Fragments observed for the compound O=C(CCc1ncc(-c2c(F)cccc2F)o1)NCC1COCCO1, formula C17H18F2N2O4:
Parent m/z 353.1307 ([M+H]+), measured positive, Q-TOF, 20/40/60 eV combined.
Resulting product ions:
strong (>30%): 139.0357 194.0418 236.0525 353.1317
medium (5-30%): 119.0295 153.0514 208.0572
weak (<5%): 118.0866 127.0355 133.0450 141.0148 335.1208
Collision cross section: 186.6
